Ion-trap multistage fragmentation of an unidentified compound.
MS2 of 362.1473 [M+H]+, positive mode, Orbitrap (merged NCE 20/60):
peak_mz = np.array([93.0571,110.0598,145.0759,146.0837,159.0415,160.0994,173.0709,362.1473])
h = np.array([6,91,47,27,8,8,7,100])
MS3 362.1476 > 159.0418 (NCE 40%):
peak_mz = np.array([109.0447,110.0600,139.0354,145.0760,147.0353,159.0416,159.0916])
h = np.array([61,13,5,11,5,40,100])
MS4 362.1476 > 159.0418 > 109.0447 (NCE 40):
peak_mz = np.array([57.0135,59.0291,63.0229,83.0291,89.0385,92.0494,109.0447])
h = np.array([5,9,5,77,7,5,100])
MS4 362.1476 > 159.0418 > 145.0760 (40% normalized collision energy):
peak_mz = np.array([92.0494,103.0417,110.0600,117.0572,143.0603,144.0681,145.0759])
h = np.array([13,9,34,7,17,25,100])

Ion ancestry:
C19H19F3N3O+ -(C11H13N3O)-> C8H6F3+ -(CF2)-> C7H6F+
FORMULA	C19H18F3N3O
SMILES	Cc1ccn2c(C(=O)N(C)Cc3cccc(C(F)(F)F)c3)c(C)nc2c1
